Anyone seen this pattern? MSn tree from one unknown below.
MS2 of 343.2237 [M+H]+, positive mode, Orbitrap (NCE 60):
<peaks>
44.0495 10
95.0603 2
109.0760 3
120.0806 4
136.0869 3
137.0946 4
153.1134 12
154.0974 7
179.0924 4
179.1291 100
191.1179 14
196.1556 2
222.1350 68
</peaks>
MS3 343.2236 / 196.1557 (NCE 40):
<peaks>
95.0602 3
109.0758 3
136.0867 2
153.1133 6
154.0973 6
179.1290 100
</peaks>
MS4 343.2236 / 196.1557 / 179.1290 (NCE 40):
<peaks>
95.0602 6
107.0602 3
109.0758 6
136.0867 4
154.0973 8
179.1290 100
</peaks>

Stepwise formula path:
C18H27N6O+, minus C9H9NO gives C9H18N5+, minus H3N gives C9H15N4+
formula: C18H26N6O
smiles: Cc1cc(N(C)C)nc(NCCNC(=O)Nc2ccc(C)c(C)c2)n1
